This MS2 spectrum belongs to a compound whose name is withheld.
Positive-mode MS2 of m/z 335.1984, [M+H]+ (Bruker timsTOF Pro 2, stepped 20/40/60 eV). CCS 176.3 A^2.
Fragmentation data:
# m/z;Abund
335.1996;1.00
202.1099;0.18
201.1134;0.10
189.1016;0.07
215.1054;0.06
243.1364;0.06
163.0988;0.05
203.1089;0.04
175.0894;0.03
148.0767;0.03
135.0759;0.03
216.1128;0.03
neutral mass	334.1906
precursor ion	C19H23N6+
fragments	215.1054 C10H11N6+, 202.1099 C10H12N5+, 189.1016 C9H11N5+
formula	C19H22N6
rdbe	12
groups	aniline nitrogen; benzene ring; pyrrolidine; pyrazole; pyrimidine
smiles	Cc1cc(N)n(-c2cc(N3CCCC3Cc3ccccc3)ncn2)n1
